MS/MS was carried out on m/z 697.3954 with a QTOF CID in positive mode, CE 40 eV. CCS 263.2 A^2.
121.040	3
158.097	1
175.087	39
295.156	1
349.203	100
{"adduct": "[2M+H]+", "formula": "C21H24N4O", "fragments": "349.203 C21H25N4O+, 175.087 C10H11N2O+", "smiles": "Cc1ccc2c(CCNC(=O)c3ccc(NCC4CC4)nc3)c[nH]c2c1"}
